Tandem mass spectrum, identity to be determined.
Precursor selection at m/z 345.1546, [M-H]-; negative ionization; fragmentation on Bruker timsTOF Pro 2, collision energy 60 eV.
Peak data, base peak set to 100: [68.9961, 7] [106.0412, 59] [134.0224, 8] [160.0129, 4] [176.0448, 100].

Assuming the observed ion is [M-H]-, M is 345.1546 + 1.0073 = 346.1619 Da.
Neutral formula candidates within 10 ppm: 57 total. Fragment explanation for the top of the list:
C15H21F3N4O2 +0.6 ppm, 100%
C13H18N10O2 +1.3 ppm, 96%
C13H26N6OS2 +2.7 ppm, 96%
C11H23N8O3P -3.5 ppm, 96%
C13H26F3N2O3P -4.2 ppm, 98%
Fragment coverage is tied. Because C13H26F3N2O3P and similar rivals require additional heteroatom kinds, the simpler C15H21F3N4O2 is chosen (+0.6 ppm; RDBE 6).
Explaining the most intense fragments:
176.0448 C6H5F3N3-, loss of C9H15NO2
160.0129 C5HF3N3-, loss of C10H19NO2
106.0412 C5H4N3-, loss of C10H16F3NO2
68.9961 CF3-, loss of C14H20N4O2
Structural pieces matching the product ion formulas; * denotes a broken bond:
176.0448 *Nc1nc(C)cc(C(F)(F)F)n1
160.0129 *Nc1nc(*)cc(C(F)(F)F)n1
106.0412 *Nc1nc(*)cc(C)n1
68.9961 *C(F)(F)F
So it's C1CCN2C1COCC2(CO)CNc1nc(C)cc(C(F)(F)F)n1, which fits C15H21F3N4O2.
